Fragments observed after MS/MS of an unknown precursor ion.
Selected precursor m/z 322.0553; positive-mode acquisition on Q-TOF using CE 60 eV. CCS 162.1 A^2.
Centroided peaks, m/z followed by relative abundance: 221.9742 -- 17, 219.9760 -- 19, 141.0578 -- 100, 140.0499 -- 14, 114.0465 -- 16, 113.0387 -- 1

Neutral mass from [M+H]+: 322.0553 - 1.0073 = 321.0480 Da.
Allowing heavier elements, C14H16BrN3O fits at +1.1 ppm (RDBE 8).
Subformula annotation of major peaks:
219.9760 C10H7BrN+, loss of C4H10N2O
141.0578 C10H7N+, loss of C4H10BrN2O
140.0499 C10H6N+, loss of C4H11BrN2O
Parts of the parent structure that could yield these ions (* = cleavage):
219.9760 *Cc1cc(Br)cc2cccnc12
141.0578 *Cc1cc(*)cc2cccnc12
140.0499 *Cc1cc(*)cc2cccnc12
Identification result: 2-{[(6-bromoquinolin-8-yl)methyl](methyl)amino}-N-methylacetamide (C14H16BrN3O) with SMILES CNC(=O)CN(C)Cc1cc(Br)cc2cccnc12.
